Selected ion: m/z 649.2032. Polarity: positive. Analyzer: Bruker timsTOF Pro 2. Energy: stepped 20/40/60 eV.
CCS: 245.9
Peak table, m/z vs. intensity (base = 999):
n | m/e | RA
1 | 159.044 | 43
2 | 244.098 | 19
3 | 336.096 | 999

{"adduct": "[2M+Na]+", "formula": "C16H15N3O4", "smiles": "Cc1cccc2cc(C(=O)N3CCOCC3c3ncon3)oc12"}
